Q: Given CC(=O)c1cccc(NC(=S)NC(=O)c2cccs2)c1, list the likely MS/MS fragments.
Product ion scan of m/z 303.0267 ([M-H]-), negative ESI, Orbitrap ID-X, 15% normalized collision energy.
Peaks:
[41.9980, 14] [CNO-], [57.9751, 3] [CNS-], [126.0012, 100] [C5H4NOS-], [176.0166, 14] [C9H6NOS-], [244.0428, 5], [303.0258, 5] [C14H11N2O2S2-]
